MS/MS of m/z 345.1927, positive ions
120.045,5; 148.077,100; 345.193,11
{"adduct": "[M+H]+", "neutral_mass": "344.1848", "candidate_formulas": "C18H24N4O3 (+1.7 ppm), C14H29FO8 (+2.3 ppm), C12H25N8O2P (+4.7 ppm), C13H24F4N4O2 (+5.5 ppm), C13H30F2N4S2 (-7.5 ppm); 43 CHNOPSFCl formulas within 10 ppm", "formula": "C18H24N4O3", "fragments": "148.077 C9H10NO+; 120.045 C7H6NO+", "rdbe": "9", "smiles": "CCn1cc(OC2COCC2NC(=O)c2cc[nH]c2C2CCC2)cn1", "name": "2-cyclobutyl-N-[(3S,4S)-4-[(1-ethyl-1H-pyrazol-4-yl)oxy]oxolan-3-yl]-1H-pyrrole-3-carboxamide", "instrument": "Bruker timsTOF Pro 2", "collision_energy": "20 eV", "ccs": "180.7"}
